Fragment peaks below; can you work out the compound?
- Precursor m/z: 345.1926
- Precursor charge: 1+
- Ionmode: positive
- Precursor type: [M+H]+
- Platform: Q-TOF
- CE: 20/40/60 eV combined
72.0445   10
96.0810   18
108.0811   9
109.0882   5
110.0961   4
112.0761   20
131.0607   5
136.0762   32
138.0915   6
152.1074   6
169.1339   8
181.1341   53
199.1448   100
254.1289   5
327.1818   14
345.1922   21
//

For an [M+H]+ ion, the uncharged species has mass 345.1926 - 1.0073 = 344.1853 Da.
Candidate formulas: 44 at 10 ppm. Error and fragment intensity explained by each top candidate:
C11H24N10OS -0.6 ppm, 98%
C18H24N4O3 +1.4 ppm, 100%
C15H25FN4O4 -1.9 ppm, 97%
C12H25N8O2P +4.4 ppm, 100%
C11H21FN10O2 +5.9 ppm, 100%
Result: C18H24N4O3 (+1.4 ppm, RDBE 9). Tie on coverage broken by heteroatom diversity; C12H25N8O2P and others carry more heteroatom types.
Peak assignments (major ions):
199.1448 C10H19N2O2+, loss of C8H6N2O
181.1341 C10H17N2O+, loss of C8H8N2O2
136.0762 C8H10NO+, loss of C10H15N3O2
112.0761 C6H10NO+, loss of C12H15N3O2
96.0810 C6H10N+, loss of C12H15N3O3
Structural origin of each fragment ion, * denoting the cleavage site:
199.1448 *CN1CCCC(O)(CC(=O)N(C)C)C1
181.1341 *CN1CCCC(*)(CC(=O)N(C)C)C1
Formula C18H24N4O3 - structure CN(C)C(=O)CC1(O)CCCN(Cc2nc(-c3ccccc3)no2)C1.
